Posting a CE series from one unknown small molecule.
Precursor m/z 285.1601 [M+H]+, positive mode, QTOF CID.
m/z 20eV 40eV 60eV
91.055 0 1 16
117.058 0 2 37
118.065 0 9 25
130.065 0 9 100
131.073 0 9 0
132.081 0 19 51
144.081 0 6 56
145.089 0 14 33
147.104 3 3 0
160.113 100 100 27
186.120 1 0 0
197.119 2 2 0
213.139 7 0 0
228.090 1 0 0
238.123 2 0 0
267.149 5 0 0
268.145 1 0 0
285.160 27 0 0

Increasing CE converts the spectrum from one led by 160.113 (C11H14N+) to one led by 130.065 (C9H8N+).
FRAGMENTS: 160.113 C11H14N+; 145.089 C10H11N+; 144.081 C10H10N+; 132.081 C9H10N+; 130.065 C9H8N+; 118.065 C8H8N+; 117.058 C8H7N+
FORMULA: C17H20N2O2
SMILES: CC1(C)CN(Cc2noc3c2COCC3)c2ccccc21
NAME: 3,3-dimethyl-1-({4H,6H,7H-pyrano[3,4-d][1,2]oxazol-3-yl}methyl)-2,3-dihydro-1H-indole
